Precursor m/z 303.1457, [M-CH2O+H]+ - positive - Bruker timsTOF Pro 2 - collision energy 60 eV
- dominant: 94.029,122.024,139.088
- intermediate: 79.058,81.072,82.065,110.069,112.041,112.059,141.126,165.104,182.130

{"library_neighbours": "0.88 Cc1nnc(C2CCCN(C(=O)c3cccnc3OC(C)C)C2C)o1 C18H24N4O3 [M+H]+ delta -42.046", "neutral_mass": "332.1485", "formula": "C16H20N4O4", "precursor_ion": "C15H19N4O3+", "name": "N-[(3S,4S)-4-[(1-ethyl-1H-pyrazol-4-yl)oxy]oxolan-3-yl]-2-hydroxy-6-methylpyridine-4-carboxamide", "smiles": "c1(C(=O)NC2COCC2Oc2cnn(CC)c2)cc(C)nc(O)c1"}
